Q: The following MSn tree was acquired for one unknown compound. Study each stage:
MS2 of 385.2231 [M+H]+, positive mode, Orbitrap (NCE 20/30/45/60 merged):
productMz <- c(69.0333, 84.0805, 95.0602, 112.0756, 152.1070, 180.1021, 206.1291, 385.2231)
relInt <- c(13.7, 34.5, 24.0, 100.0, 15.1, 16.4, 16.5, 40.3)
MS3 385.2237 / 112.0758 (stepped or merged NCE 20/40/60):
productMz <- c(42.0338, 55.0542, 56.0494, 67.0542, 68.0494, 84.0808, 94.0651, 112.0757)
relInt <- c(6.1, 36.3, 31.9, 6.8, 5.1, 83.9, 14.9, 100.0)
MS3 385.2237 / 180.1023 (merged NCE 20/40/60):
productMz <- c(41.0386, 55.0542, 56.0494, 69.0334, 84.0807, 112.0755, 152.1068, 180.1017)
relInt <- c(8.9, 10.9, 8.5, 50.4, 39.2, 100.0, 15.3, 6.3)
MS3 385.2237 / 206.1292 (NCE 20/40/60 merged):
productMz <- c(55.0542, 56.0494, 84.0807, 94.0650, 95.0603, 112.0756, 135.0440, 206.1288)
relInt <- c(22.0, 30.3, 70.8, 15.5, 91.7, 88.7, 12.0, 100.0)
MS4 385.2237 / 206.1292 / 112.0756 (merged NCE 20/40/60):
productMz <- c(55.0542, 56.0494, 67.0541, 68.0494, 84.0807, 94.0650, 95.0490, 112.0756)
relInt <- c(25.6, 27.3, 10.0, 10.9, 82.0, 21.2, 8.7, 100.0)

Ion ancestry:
C21H29N4O3+, minus C15H19N3O2 gives C6H10NO+
C21H29N4O3+, minus C11H15N3O gives C10H14NO2+
C21H29N4O3+, minus C10H13NO2 gives C11H16N3O+, minus C5H6N2 gives C6H10NO+
{"formula": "C21H28N4O3", "smiles": "O=C(Nc1ccccn1)C1CCN(C(=O)C2CCN(C(=O)C3CC3)CC2)CC1"}
